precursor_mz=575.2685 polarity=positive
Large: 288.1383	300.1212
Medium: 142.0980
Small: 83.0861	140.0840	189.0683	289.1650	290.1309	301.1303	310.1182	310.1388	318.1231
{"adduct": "[2M+H]+", "formula": "C12H21N3O3S", "smiles": "CC1CC(CS(=O)(=O)N2CCN3C(=O)NCC3C2)C1", "name": "7-[(3-methylcyclobutyl)methanesulfonyl]-octahydroimidazo[1,5-a]pyrazin-3-one", "instrument": "Bruker timsTOF Pro 2", "collision_energy": "stepped 20/40/60 eV", "ccs": "228.9"}
